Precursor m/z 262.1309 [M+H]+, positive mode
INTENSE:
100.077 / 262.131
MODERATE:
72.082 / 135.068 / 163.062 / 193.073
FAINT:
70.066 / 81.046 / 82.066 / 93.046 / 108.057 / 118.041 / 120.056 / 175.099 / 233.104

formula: C12H15N5O2
fragments: 193.073 C8H9N4O2+; 163.062 C7H7N4O+; 135.068 C6H7N4+; 100.077 C5H10NO+; 72.082 C4H10N+
rdbe: 8
smiles: Cc1cncnc1-c1noc(C2CNCC(C)O2)n1
instrument: Bruker timsTOF Pro 2
collision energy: 20/40/60 eV combined
ccs: 162.8
